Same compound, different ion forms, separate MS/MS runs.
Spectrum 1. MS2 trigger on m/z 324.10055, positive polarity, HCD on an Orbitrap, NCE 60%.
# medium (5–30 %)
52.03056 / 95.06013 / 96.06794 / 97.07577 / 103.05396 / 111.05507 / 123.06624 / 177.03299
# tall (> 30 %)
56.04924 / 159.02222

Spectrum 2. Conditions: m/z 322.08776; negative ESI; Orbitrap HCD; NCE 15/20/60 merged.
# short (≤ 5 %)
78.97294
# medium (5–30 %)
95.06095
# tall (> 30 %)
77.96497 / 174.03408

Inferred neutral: 323.0933 from 324.10055 as [M+H]+, 323.0950 from 322.08776 as [M-H]-
- What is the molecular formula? C14H17N3O4S
- Which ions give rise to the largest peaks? from the [M-H]- precursor, 174.03408 C5H8N3O2S-, 95.06095 C5H7N2-, 77.96497 NO2S-
- Elucidated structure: Cc1c(S(=O)(=O)NCC(C(=O)O)c2ccccc2)cnn1C
